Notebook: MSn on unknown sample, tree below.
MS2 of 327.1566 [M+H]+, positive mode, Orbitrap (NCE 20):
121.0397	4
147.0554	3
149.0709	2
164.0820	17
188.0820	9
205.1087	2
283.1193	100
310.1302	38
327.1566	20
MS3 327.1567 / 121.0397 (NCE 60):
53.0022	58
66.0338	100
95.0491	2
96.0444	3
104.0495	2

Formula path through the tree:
C16H19N6O2+, minus C10H14N4O gives C6H5N2O+
Formula	C16H18N6O2
Smiles	Cc1ncncc1C(=O)N1CCN(c2ncccc2C(N)=O)CC1
